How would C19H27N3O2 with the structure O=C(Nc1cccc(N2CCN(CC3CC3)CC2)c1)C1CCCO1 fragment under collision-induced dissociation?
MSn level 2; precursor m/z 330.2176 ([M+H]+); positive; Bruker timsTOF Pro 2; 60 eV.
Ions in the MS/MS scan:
233.1291; 100 <C13H17N2O2+>
205.1341; 79 <C12H17N2O+>
173.1079; 4 <C11H13N2+>
173.0712; 6 <C10H9N2O+>
161.1072; 5 <C10H13N2+>
161.0713; 16 <C9H9N2O+>
159.0927; 8 <C10H11N2+>
147.0920; 8 <C9H11N2+>
146.0837; 4 <C9H10N2+>
145.0784; 8 <C9H9N2+>
135.0921; 38 <C8H11N2+>
134.0836; 6 <C8H10N2+>
133.0761; 8 <C8H9N2+>
118.0659; 8 <C8H8N+>
117.0576; 4 <C8H7N+>
106.0657; 4 <C7H8N+>
93.0579; 4 <C6H7N+>
71.0500; 12 <C4H7O+>
